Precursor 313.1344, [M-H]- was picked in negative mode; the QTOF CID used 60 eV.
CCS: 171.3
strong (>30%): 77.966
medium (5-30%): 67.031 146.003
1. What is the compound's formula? C13H22N4O3S
2. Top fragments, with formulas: 146.003 C3H4N3O2S-, 77.966 NO2S-, 67.031 C3H3N2-
3. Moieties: amide, sulfonamide, pyrazole
4. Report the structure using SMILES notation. CC1CCCC(NC(=O)CCn2cc(S(N)(=O)=O)cn2)C1
5. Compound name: N-(3-methylcyclohexyl)-3-(4-sulfamoyl-1H-pyrazol-1-yl)propanamide
